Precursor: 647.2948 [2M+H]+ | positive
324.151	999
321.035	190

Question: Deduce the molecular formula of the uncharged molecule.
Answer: C19H18FN3O
Question: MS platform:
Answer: Bruker timsTOF Pro 2
Question: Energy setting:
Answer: 20 eV
Question: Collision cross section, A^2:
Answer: 244.5
